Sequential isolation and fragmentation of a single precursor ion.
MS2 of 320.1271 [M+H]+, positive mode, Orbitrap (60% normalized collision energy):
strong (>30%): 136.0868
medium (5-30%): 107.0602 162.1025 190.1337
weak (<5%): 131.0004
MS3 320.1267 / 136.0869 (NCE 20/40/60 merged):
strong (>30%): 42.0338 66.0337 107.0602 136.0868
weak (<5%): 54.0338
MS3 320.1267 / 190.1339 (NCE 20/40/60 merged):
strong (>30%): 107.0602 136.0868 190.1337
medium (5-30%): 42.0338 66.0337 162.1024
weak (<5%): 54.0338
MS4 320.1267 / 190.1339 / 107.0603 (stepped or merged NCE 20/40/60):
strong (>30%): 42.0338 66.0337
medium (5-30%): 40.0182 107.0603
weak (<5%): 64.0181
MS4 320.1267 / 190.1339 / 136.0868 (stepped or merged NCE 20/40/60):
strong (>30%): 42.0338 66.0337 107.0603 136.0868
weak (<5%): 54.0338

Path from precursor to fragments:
C15H19ClN5O+, minus C8H9ClN2O gives C7H10N3+
C15H19ClN5O+, minus C4H3ClN2O gives C11H16N3+, minus C5H9N gives C6H7N2+
C15H19ClN5O+, minus C4H3ClN2O gives C11H16N3+, minus C4H6 gives C7H10N3+
Give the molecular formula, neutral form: C15H18ClN5O. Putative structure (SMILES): Cc1cc(N2CCC(Oc3ncc(Cl)cn3)CC2)nc(C)n1.
